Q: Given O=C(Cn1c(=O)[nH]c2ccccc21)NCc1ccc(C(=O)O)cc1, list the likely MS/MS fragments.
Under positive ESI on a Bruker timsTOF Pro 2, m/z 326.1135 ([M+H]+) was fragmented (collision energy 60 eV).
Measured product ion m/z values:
77.039 ... 10 (C6H5+) | 79.054 ... 4 (C6H7+) | 92.050 ... 12 | 107.050 ... 45 (C7H7O+) | 119.061 ... 100 (C7H7N2+) | 135.047 ... 3 (C8H7O2+) | 147.056 ... 25 (C8H7N2O+)
CCS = 182.9
